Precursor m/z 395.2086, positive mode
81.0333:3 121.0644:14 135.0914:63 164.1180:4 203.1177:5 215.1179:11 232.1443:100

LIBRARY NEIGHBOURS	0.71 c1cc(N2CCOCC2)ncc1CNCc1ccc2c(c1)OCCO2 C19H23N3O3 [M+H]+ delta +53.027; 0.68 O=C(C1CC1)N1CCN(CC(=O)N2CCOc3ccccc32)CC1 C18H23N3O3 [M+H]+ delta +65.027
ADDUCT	[M+H]+
NEUTRAL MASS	394.2005
FORMULA	C22H26N4O3
PRECURSOR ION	C22H27N4O3+
FRAGMENTS	232.1443 C13H18N3O+; 135.0914 C8H11N2+; 121.0644 C8H9O+
GROUPS	methoxy, urea, benzene ring, furan, pyrazole
SMILES	c1ccc(CN(Cc2nn(C)c3c2CCC3)C(=O)NCc2ccc(OC)cc2)o1
INSTRUMENT	Orbitrap ID-X
COLLISION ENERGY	20% (normalized)
